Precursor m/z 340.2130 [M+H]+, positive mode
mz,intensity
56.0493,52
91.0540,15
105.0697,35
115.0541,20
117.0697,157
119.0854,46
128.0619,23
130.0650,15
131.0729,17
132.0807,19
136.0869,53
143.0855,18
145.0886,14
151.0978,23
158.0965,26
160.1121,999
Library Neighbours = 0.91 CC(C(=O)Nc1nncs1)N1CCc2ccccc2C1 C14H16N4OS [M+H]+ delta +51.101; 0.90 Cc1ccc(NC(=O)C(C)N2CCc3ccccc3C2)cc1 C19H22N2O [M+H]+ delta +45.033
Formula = C19H25N5O
Smiles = n1c(C)nc2n1CCCC2NC(=O)C(C)N1CCc2ccccc2C1
Instrument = Orbitrap ID-X
Collision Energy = NCE 60
